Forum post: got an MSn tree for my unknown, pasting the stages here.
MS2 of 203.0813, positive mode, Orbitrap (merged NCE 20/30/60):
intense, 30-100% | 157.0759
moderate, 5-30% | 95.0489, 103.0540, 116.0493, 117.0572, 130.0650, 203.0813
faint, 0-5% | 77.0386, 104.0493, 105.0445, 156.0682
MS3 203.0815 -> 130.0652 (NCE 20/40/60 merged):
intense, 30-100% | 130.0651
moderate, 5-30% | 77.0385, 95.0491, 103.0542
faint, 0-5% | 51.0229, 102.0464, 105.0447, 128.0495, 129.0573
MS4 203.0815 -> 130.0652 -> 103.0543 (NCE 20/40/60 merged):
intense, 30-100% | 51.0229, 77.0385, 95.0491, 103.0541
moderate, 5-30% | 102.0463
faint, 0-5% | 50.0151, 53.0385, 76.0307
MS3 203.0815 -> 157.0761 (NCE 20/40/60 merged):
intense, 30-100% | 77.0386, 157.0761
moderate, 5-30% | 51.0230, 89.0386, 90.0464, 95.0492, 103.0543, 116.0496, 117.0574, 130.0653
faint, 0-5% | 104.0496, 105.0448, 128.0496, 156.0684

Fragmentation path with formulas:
C11H11N2O2+ -(CH2O2)-> C10H9N2+
Adduct	[M+H]+
Formula	C11H10N2O2
Smiles	C(=O)(O)Cc1ccn(-c2ccccc2)n1
